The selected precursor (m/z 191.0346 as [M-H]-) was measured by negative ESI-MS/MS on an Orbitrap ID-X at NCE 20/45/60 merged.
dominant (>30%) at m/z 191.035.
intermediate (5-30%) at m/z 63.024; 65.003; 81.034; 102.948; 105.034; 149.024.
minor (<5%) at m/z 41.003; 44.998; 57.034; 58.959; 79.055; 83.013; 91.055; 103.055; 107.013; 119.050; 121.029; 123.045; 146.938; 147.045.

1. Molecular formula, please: C10H8O4
2. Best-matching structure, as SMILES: Cc1cc(=O)c2c(O)cc(O)cc2o1
3. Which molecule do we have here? Noreugenin
